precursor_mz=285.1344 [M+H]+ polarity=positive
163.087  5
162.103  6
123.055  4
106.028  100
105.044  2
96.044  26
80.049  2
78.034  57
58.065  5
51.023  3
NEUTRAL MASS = 284.1273
FORMULA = C15H16N4O2
PRECURSOR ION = C15H17N4O2+
FRAGMENTS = 162.103 C9H12N3+; 106.028 C6H4NO+; 78.034 C5H4N+
CLASS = Organoheterocyclic compounds > Pyridines and derivatives > Pyridinecarboxylic acids and derivatives
SMILES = N(C(=O)c1cccnc1)C(C)CNC(=O)c1cccnc1
NAME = Nicaraven
INSTRUMENT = Orbitrap ID-X
COLLISION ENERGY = NCE 60%
